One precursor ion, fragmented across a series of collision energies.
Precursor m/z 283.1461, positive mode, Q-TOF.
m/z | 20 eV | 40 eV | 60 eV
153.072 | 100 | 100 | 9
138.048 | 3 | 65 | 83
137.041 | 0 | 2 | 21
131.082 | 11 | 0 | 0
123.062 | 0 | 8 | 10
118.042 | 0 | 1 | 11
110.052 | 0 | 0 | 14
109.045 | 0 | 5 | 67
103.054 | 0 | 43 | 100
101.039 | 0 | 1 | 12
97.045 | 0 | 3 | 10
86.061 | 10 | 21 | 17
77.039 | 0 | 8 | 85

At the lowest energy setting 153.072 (C9H10FO+) is the base peak; at the highest, 103.054 (C8H7+) is.
Adduct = [M+H]+
Fragments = 153.072 C9H10FO+; 138.048 C8H7FO+; 137.041 C8H6FO+; 131.082 C5H11N2O2+; 109.045 C7H6F+; 103.054 C8H7+; 101.039 C8H5+; 86.061 C4H8NO+
Formula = C14H19FN2O3
Name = N-[1-(5-fluoro-2-methoxyphenyl)ethyl]-4-hydroxypyrrolidine-2-carboxamide
Smiles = COc1ccc(F)cc1C(C)NC(=O)C1CC(O)CN1
